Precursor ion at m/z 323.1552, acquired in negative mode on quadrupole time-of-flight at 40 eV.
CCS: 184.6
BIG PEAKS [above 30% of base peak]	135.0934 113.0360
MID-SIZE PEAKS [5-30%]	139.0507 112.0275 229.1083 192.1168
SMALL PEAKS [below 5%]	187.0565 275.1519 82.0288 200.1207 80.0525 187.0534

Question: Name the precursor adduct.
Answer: [M-H]-
Question: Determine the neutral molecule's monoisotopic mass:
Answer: 324.1620
Question: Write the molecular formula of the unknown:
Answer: C15H24N4O2S
Question: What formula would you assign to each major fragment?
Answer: 229.1083 C12H13N4O-; 139.0507 C6H7N2O2-; 135.0934 C8H11N2-; 113.0360 C4H5N2O2-; 112.0275 C4H4N2O2-
Question: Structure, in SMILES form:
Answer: CNC(=O)C(CCSC)NC(=O)c1cnc2n1CCC(C)C2
Question: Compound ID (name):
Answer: (2S)-N-methyl-2-({7-methyl-5H,6H,7H,8H-imidazo[1,2-a]pyridin-3-yl}formamido)-4-(methylsulfanyl)butanamide
